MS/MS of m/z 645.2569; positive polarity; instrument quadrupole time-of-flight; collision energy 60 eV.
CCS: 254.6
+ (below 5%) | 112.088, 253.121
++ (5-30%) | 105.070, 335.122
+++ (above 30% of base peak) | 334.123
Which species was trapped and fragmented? [2M+Na]+. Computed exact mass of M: 311.1333. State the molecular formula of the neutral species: C16H19F2NO3. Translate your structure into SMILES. COC(=O)C1(NC(=O)c2ccc(F)c(F)c2)CCC(C)CC1.
